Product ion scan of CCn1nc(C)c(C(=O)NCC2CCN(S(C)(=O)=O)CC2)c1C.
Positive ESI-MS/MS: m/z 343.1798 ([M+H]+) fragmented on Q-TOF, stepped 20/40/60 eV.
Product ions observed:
96.081 (22, C6H10N+), 97.076 (94, C5H9N2+), 109.076 (33, C6H9N2+), 123.056 (422, C6H7N2O+), 124.100 (96, C7H12N2+), 125.108 (305, C7H13N2+), 151.087 (999, C8H11N2O+), 180.114 (26, C9H14N3O+), 208.145 (32, C11H18N3O+), 343.181 (486, C15H27N4O3S+)
